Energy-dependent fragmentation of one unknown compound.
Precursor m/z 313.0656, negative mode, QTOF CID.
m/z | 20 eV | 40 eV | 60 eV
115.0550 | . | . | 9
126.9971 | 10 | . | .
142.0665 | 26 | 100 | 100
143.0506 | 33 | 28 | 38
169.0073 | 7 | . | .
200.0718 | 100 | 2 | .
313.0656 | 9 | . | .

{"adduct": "[M-H]-", "fragments": "200.0718 C12H10NO2-; 143.0506 C10H7O-", "formula": "C16H14N2O3S", "smiles": "C(NC(=O)COc1ccc2ccccc2c1)c1csc(=O)[nH]1"}
